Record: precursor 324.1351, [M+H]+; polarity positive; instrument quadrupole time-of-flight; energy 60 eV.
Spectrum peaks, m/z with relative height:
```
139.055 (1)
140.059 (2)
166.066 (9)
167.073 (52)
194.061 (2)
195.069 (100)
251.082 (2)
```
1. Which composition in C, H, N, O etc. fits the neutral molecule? C18H17N3O3
2. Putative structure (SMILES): c1ccc2c(C(=O)NCC(=O)N(C)C)cc(-c3ccco3)nc2c1
